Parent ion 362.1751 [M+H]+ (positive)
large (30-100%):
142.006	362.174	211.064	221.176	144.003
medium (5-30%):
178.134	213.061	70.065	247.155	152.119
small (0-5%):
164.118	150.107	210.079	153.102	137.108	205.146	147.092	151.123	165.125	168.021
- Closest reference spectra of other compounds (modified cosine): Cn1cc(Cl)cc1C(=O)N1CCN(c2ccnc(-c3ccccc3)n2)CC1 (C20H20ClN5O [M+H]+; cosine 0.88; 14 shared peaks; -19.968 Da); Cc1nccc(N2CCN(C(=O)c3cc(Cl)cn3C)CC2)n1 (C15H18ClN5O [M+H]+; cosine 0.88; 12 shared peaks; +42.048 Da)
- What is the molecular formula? C18H24ClN5O
- Formula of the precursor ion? C18H25ClN5O+
- Give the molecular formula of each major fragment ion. 247.155 C13H19N4O+, 221.176 C12H21N4+, 211.064 C10H12ClN2O+, 178.134 C10H16N3+, 164.118 C9H14N3+, 152.119 C8H14N3+, 142.006 C6H5ClNO+, 70.065 C4H8N+
- Assigned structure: Cc1cc(N2CCN(C(=O)c3cc(Cl)cn3C)CC2)nc(C(C)C)n1
- Instrument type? Bruker timsTOF Pro 2
- Collision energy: 40 eV
- CCS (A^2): 196.4
